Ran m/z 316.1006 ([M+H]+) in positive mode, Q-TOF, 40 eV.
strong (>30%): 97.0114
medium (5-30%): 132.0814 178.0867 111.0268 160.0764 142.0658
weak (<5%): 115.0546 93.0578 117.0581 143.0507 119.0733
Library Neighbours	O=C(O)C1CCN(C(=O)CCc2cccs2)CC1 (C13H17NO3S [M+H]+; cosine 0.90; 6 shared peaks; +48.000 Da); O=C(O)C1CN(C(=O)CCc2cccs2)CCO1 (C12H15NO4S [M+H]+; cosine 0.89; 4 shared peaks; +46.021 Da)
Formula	C17H17NO3S
Fragments	178.0867 C10H12NO2+; 160.0764 C10H10NO+; 132.0814 C9H10N+; 111.0268 C6H7S+; 97.0114 C5H5S+
Smiles	O=C(CCc1cccs1)Nc1ccc(C2CC2C(=O)O)cc1
